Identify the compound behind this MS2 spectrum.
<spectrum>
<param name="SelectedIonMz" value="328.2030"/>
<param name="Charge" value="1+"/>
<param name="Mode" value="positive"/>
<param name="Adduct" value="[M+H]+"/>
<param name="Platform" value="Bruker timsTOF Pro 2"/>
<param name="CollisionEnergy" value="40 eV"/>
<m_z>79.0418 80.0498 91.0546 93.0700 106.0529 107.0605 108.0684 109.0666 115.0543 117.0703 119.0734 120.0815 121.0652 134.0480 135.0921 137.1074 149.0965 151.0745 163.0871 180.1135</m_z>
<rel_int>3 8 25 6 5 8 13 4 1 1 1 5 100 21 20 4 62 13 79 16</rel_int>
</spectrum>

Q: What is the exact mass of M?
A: 327.1947
Q: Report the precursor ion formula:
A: C19H26N3O2+
Q: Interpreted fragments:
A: 163.0871 C9H11N2O+, 149.0965 C10H13O+, 91.0546 C7H7+
Q: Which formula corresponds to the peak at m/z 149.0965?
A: C10H13O+
Q: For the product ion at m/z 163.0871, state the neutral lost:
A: C10H15NO
Q: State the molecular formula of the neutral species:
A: C19H25N3O2
Q: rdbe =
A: 9
Q: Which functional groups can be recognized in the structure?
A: methoxy; urea; benzene ring; pyridine
Q: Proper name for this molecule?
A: 3-[2-(2-methoxyphenyl)propan-2-yl]-1-[1-(pyridin-4-yl)propyl]urea
Q: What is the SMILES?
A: CCC(NC(=O)NC(C)(C)c1ccccc1OC)c1ccncc1
